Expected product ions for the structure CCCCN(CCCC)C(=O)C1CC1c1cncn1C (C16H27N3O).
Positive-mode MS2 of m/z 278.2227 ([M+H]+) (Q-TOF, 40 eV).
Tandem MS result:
m/z	intensidad	asignación
121.076	100	C7H9N2+
149.071	91	C8H9N2O+
107.061	79	C6H7N2+
122.084	65	C7H10N2+
80.050	29	C5H6N+
81.045	19	C4H5N2+
94.066	17	C6H8N+
131.061	14	C8H7N2+
